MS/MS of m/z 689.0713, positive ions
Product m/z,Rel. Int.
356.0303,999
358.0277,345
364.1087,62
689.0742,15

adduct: [2M+Na]+
formula: C16H12ClNO5
instrument: Bruker timsTOF Pro 2
collision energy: 20 eV
ccs: 249.7
